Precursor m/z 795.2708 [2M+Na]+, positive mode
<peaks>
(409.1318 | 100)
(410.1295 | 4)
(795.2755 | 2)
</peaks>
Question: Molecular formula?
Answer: C19H22N4O3S
Question: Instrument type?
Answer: Bruker timsTOF Pro 2
Question: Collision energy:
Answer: 20 eV
Question: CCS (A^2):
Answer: 270.6
